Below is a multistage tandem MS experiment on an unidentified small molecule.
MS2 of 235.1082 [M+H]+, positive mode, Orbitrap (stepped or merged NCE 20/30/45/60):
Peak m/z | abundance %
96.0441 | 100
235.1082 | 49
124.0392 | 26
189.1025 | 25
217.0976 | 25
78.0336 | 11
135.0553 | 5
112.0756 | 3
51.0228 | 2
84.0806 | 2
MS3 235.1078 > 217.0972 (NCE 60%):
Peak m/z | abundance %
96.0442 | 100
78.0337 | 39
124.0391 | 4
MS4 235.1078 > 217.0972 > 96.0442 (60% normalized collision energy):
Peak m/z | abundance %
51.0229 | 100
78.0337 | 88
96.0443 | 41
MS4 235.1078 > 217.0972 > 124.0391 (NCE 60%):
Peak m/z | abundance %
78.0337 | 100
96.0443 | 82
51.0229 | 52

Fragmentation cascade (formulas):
C12H15N2O3+ -(H2O)-> C12H13N2O2+ -(C7H7NO)-> C5H6NO+
C12H15N2O3+ -(H2O)-> C12H13N2O2+ -(C6H7N)-> C6H6NO2+
Formula: C12H14N2O3
Assigned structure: O=C(O)C1CCN(C(=O)c2ccccn2)CC1
